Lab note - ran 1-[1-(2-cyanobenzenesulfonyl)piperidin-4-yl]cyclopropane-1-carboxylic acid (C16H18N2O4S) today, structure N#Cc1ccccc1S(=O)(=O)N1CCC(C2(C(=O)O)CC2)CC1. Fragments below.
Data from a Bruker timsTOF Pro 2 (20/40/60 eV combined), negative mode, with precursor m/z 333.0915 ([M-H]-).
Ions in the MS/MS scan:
strong (>30%): 117.046 181.008 333.093
medium (5-30%): 102.035 165.997 289.102
weak (<5%): 77.965 118.030 225.141
